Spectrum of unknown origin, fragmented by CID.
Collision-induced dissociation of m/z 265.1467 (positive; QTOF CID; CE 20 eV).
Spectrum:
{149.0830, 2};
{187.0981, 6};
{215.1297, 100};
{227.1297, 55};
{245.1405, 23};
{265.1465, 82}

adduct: [M+H]+
formula: C13H17FN4O
smiles: Cc1nnc(N2CCCC(F)(CO)C2)c(C#N)c1C
